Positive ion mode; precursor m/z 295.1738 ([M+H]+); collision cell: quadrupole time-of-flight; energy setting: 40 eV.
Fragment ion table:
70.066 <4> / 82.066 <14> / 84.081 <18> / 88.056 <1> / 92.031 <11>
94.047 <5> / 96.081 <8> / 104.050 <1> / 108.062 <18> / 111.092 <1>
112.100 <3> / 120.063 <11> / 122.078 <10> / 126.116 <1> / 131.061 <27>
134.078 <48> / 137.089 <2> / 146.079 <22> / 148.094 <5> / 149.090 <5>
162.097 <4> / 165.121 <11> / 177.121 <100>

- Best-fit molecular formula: C15H20F2N4
- Groups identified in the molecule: tertiary amine, benzene ring, imidazole
- Give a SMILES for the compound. FC(F)CN1CCCN(Cc2nc3ccccc3[nH]2)CC1
